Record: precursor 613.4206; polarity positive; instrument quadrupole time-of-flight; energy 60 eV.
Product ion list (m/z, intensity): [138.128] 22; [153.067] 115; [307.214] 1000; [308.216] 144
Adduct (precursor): [2M+H]+. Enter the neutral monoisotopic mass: 306.2056. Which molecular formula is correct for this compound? C16H26N4O2. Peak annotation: 307.214 C16H27N4O2+, 153.067 C7H9N2O2+. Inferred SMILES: COCCn1ccc(C(=O)N2CCC3(CCN(C)CC3)C2)n1. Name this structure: 2-[1-(2-methoxyethyl)-1H-pyrazole-3-carbonyl]-8-methyl-2,8-diazaspiro[4.5]decane.
